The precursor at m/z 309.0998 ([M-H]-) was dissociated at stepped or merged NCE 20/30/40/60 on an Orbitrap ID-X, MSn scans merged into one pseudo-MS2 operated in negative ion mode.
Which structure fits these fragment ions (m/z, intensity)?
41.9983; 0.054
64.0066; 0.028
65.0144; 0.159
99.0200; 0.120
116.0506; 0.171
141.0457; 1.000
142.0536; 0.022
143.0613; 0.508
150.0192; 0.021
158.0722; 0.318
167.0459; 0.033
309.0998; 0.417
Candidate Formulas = C9H19F4N2O3P (+0.4 ppm), C16H14N4O3 (+1.6 ppm), C16H22O2S2 (+3.1 ppm); 23 CHNOPSFCl formulas within 5 ppm
Formula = C16H14N4O3
Groups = amide, benzene ring, indole, furan
Smiles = O=C(CNC(=O)c1ccco1)NN=Cc1c[nH]c2ccccc12
